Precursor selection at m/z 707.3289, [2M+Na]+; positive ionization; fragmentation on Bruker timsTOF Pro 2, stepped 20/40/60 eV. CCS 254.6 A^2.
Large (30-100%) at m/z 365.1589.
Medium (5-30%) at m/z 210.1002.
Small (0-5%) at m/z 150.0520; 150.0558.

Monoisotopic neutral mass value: 342.1692. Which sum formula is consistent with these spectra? C18H22N4O3. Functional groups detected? carboxylic acid, amide, tertiary amine, benzene ring, pyrrolidine, pyrazole. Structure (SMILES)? O=C(CN1CCCC1C(=O)O)NCc1ccccc1Cn1cccn1.
